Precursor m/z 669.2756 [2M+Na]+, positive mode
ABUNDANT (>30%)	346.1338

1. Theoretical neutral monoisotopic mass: 323.1434
2. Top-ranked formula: C19H18FN3O
3. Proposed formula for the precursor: C38H36F2N6NaO2+
4. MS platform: Bruker timsTOF Pro 2
5. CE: 20/40/60 eV combined
6. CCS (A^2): 242.2
